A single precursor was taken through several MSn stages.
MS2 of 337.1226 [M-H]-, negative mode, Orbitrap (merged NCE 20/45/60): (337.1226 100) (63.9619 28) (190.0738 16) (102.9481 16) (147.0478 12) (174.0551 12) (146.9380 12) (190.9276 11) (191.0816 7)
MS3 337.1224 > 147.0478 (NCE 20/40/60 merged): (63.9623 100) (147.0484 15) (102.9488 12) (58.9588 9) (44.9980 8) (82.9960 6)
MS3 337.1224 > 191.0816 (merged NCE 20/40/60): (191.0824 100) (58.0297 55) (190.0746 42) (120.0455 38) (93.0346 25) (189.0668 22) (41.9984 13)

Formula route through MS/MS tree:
C16H21N2O4S- -(C10H10N2O2)-> C6H11O2S-
C16H21N2O4S- -(C6H10O2S)-> C10H11N2O2-
formula: C16H22N2O4S
smiles: CN1CCOc2ccc(NS(=O)(=O)C3CCCCC3)cc2C1=O
